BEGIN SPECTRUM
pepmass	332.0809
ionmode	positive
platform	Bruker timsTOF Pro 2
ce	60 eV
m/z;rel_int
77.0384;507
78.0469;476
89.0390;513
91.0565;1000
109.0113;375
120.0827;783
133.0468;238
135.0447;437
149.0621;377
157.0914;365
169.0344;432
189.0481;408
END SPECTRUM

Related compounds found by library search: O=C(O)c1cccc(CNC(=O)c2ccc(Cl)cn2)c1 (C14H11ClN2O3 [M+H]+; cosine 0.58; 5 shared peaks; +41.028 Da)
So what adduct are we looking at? [M+H]+
What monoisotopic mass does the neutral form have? 331.0726
Elemental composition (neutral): C13H17NO7S
Write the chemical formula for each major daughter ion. 135.0447 C8H7O2+; 89.0390 C7H5+; 77.0384 C6H5+
Informative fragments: 77.0384 = phenyl
RDB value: 6
SMILES: COC(=O)c1cccc(S(=O)(=O)NCC(C)(O)C(=O)O)c1C
Compound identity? 2-hydroxy-3-[3-(methoxycarbonyl)-2-methylbenzenesulfonamido]-2-methylpropanoic acid
